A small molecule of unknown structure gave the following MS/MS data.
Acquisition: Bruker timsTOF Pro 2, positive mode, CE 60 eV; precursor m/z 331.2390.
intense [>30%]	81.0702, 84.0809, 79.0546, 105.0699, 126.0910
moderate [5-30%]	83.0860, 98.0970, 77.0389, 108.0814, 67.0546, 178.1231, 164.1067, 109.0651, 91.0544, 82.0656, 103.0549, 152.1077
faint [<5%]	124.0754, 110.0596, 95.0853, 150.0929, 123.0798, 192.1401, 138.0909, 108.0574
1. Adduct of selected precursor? [M+H]+
2. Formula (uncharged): C20H30N2O2
3. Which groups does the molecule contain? amide; primary amine; benzene ring; piperidine
4. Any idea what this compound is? 3-[4-(2,6-dimethylphenoxy)piperidine-1-carbonyl]cyclohexan-1-amine
5. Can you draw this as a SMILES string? Cc1cccc(C)c1OC1CCN(C(=O)C2CCCC(N)C2)CC1
